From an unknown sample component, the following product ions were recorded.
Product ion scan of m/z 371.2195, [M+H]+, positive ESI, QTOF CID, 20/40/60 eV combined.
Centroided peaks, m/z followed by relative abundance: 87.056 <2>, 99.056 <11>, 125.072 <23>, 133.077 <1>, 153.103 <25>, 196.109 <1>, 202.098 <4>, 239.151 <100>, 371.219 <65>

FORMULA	C19H26N6O2
SMILES	Cc1nc2ccccc2n1CCNC(=O)N1CCC(N2CCNC2=O)CC1
